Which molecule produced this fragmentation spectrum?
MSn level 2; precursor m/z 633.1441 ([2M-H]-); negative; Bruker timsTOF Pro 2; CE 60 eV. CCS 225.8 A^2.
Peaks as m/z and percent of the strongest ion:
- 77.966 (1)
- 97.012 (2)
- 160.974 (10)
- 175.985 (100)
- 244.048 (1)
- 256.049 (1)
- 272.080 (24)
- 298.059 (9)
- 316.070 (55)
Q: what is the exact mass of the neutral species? 317.0756. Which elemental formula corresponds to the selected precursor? C26H37N2O8S4-. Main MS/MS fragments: 316.070 C13H18NO4S2-, 298.059 C13H16NO3S2-, 272.080 C12H18NO2S2-, 175.985 C5H6NO2S2-, 160.974 C5H5O2S2-. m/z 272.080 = C12H18NO2S2-. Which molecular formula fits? C13H19NO4S2. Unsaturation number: 5. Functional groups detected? carboxylic acid, sulfonamide, piperidine, thiophene. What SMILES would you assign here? Cc1ccsc1S(=O)(=O)N1CCC(CCC(=O)O)CC1.
